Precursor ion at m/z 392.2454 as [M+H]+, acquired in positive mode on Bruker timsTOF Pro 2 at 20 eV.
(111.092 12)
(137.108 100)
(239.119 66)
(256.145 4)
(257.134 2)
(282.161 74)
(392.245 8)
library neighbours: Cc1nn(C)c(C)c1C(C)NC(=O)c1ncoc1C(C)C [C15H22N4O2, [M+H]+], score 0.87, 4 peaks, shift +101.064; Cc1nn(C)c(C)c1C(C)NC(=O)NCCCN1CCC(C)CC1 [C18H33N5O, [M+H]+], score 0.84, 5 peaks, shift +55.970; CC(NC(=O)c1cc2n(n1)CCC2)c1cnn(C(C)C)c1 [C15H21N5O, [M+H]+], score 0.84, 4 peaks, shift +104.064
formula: C23H29N5O
fragments: 282.161 C17H20N3O+; 256.145 C15H18N3O+; 239.119 C15H15N2O+; 137.108 C8H13N2+; 111.092 C6H11N2+
rdbe: 12
smiles: Cc1nn(C)c(C)c1C(C)NC(=O)c1nn(-c2ccccc2)c2c1CCCCC2
